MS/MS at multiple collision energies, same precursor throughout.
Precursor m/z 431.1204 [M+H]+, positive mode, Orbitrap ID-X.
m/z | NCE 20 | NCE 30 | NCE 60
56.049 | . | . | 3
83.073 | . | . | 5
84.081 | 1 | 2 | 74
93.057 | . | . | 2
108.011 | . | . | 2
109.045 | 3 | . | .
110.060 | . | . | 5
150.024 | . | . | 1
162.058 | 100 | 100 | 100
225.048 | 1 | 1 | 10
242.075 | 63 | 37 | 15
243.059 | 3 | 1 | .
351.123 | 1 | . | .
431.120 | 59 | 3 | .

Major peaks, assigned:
242.075 C13H12N3S+; 225.048 C13H9N2S+; 162.058 C6H12NO2S+; 84.081 C5H10N+
So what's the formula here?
C20H22N4O3S2
Give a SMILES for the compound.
CS(=O)(=O)N1CCCCC1C(=O)N(Cc1ccccn1)c1nc2ccccc2s1
